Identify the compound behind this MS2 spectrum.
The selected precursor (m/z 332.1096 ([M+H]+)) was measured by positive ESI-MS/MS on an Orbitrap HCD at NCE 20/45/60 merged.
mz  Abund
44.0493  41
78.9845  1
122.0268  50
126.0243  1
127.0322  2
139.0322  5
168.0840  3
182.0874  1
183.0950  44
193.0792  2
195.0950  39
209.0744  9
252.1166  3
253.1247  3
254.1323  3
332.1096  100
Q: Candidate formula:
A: C13H21N3O3S2
Q: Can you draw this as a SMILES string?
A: CCC1CCc2nc(NC(=O)CN(C)S(C)(=O)=O)sc2C1
